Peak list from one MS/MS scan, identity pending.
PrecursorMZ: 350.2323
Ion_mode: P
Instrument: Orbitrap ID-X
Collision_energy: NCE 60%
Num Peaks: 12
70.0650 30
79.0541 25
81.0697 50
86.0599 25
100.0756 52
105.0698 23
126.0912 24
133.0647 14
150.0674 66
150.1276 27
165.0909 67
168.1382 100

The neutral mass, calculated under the [M+H]+ assumption, is 350.2323 - 1.0073 = 349.2250 Da.
Accurate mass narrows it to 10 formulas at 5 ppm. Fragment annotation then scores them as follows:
C18H33F2NOS -0.2 ppm, 66%
C20H31NO4 -0.8 ppm, 100%
C14H32N5O3P +2.1 ppm, 66%
C13H31N7O2S -2.8 ppm, 66%
C13H28FN7O3 +3.6 ppm, 79%
Chosen: C20H31NO4. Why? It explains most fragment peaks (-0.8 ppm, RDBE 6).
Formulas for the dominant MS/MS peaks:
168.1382 C10H18NO+, loss of C10H14O3
165.0909 C10H13O2+, loss of C10H19NO2
150.0674 C9H10O2+, loss of C11H22NO2
100.0756 C5H10NO+, loss of C15H22O3
81.0697 C6H9+, loss of C14H23NO4
Which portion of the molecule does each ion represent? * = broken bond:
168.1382 *C1CCCCC1N1CCC(O)C1
165.0909 *CCc1ccc(OC)c(OC)c1
150.0674 *Cc1ccc(OC)c(OC)c1
100.0756 *C(*)N1CCC(O)C1
What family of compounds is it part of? Benzenoids > Phenols > Tyrosols and derivatives
Thus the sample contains Vernakalant (C20H31NO4), drawn as COc1ccc(CCOC2CCCCC2N2CCC(O)C2)cc1OC.
